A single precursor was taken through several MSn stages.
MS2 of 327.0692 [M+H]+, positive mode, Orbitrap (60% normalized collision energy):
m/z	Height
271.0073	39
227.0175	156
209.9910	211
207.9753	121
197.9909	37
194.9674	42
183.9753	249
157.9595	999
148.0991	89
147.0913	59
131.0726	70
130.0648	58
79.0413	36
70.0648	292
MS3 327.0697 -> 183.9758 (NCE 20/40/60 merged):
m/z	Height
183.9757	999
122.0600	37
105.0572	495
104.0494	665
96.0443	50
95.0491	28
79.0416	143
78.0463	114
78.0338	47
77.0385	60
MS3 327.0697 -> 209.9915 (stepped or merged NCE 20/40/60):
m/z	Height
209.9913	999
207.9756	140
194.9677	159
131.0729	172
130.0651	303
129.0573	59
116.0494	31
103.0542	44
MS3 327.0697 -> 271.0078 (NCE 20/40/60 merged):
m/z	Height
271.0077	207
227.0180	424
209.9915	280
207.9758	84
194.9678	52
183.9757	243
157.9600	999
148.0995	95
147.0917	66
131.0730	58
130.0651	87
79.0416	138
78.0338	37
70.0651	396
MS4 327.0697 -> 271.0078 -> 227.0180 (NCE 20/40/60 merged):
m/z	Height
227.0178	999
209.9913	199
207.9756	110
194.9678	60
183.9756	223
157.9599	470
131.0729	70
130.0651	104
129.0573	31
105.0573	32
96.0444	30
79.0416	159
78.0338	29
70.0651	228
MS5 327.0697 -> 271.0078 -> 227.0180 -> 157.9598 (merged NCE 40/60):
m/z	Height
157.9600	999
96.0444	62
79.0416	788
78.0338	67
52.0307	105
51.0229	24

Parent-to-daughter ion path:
C14H20BrN2O2+ -(C7H13NO2)-> C7H7BrN+
C14H20BrN2O2+ -(C5H11NO2)-> C9H9BrN+
C14H20BrN2O2+ -(C4H8)-> C10H12BrN2O2+ -(CO2)-> C9H12BrN2+ -(C4H7N)-> C5H5BrN+
FORMULA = C14H19BrN2O2
SMILES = CC(C)(C)OC(=O)N1CCCC1c1cncc(Br)c1
